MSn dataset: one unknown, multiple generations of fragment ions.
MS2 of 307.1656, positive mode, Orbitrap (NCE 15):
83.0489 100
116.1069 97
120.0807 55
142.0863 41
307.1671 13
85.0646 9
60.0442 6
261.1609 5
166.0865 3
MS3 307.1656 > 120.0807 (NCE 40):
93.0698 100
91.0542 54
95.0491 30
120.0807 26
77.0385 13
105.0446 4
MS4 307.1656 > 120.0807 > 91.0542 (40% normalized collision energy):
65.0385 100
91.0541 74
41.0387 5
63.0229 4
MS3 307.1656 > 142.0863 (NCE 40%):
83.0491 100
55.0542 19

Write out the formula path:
C16H23N2O4+ -(C8H13NO4)-> C8H10N+ -(CH3N)-> C7H7+
C16H23N2O4+ -(C9H11NO2)-> C7H12NO2+
1. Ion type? [M+H]+
2. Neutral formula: C16H22N2O4
3. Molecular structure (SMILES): c1cc(C)cc(C(NC(=O)N(C)C2CCOCC2)C(=O)O)c1
